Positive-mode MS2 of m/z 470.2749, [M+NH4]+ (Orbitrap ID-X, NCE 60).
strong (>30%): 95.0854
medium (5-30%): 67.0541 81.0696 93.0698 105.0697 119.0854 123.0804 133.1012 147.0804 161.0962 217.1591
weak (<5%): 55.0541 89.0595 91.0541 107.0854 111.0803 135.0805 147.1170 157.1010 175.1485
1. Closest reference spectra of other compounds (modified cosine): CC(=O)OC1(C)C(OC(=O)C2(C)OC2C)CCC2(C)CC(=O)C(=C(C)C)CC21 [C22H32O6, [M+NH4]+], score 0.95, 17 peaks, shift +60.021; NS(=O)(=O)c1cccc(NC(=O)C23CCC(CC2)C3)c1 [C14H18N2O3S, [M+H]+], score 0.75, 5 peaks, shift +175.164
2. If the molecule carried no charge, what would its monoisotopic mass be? 452.2410
3. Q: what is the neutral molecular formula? C24H36O8
4. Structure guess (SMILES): O=C(C)OC(C)C(C)(O)C(=O)OC1CCC2(C)CC(=O)C(=C(C)C)CC2C1(C)OC(C)=O
5. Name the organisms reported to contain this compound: Laggera tomentosa, Laggera alata
